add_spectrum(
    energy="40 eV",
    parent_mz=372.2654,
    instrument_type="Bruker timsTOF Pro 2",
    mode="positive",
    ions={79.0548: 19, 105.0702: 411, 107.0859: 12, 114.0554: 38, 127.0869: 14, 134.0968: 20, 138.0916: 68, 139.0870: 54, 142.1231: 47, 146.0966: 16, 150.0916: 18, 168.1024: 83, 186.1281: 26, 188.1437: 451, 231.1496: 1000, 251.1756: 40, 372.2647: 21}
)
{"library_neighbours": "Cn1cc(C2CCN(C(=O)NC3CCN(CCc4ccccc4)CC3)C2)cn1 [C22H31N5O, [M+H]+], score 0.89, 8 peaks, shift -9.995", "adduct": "[M+H]+", "candidate_formulas": "C22H33N3O2 (+2.3 ppm), C19H37N3O2S (-6.8 ppm), C18H29N9 (+9.5 ppm); 22 CHNOPSFCl formulas within 10 ppm", "formula": "C22H33N3O2", "fragments": "231.1496 C14H19N2O+, 188.1437 C13H18N+, 105.0702 C8H9+", "smiles": "O=C(NC1CCN(CCc2ccccc2)CC1)N1CCC2(CCCOC2)C1", "name": "N-[1-(2-phenylethyl)piperidin-4-yl]-7-oxa-2-azaspiro[4.5]decane-2-carboxamide"}
